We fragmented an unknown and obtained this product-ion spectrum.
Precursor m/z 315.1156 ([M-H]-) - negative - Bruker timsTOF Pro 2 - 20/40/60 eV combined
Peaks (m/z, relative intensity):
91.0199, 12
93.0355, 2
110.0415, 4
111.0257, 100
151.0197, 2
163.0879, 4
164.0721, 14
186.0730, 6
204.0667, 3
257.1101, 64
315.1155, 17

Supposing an [M-H]- ion, M works out to 315.1156 + 1.0073 = 316.1229 Da.
10 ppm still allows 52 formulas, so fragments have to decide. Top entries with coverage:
C17H17FN2O3 +1.8 ppm, 100%
C14H18F2N2O4 -1.9 ppm, 100%
C10H14F2N8O2 +6.6 ppm, 100%
Product-ion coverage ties C17H17FN2O3 with C14H18F2N2O4; formula assigned as C17H17FN2O3 (+1.8 ppm, RDBE 10).
Main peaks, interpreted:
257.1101 C15H14FN2O-, loss of C2H2O2
164.0721 C9H10NO2-, loss of C8H6FNO
163.0879 C9H11N2O-, loss of C8H5FO2
111.0257 C6H4FO-, loss of C11H12N2O2
Suggested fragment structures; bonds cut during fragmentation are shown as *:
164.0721 *CC(=O)Nc1cccc(C(*)=O)c1
163.0879 *Nc1cccc(C(=O)NCC)c1
111.0257 *Oc1cccc(F)c1
What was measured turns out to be CCNC(=O)c1cccc(NC(=O)COc2cccc(F)c2)c1, i.e. C17H17FN2O3.
